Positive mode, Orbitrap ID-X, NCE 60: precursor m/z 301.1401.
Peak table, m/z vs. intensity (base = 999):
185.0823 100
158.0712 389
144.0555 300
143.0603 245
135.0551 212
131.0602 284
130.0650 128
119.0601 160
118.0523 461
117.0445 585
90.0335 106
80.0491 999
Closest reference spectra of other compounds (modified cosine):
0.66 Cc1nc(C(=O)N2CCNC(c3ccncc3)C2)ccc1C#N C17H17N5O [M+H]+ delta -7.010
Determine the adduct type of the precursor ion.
[M+H]+
What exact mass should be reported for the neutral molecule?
300.1335
Possible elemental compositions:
C9H17ClN10 (+0.7 ppm), C12H26FO3PS (+1.3 ppm), C10H21FN2O7 (-1.5 ppm), C14H16N6O2 (-2.2 ppm), C9H16F4N6O (+2.2 ppm); 18 CHNOPSFCl formulas within 5 ppm
Molecular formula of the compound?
C14H16N6O2
Main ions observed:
143.0603 C9H7N2+; 130.0650 C9H8N+; 90.0335 C6H4N+; 80.0491 C5H6N+
Suggested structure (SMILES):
C1(C)=C(C(=O)OC(C)C)C(c2cccnc2)n2nnnc2N1
